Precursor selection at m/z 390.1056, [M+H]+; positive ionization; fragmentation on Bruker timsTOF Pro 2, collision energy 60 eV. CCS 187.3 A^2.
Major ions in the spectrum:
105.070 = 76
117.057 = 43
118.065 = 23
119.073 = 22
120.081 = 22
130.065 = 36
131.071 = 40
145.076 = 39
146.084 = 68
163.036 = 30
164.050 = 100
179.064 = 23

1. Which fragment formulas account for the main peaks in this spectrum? 120.081 C8H10N+; 119.073 C8H9N+; 118.065 C8H8N+; 105.070 C8H9+
2. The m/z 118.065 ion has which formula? C8H8N+
3. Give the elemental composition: C17H19N5O2S2
4. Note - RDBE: 11
5. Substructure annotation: aniline nitrogen; thioether; benzene ring; pyrimidine
6. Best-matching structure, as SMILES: Cc1cccc(Nc2nnc(SCc3cc(=O)n(C)c(=O)n3C)s2)c1C
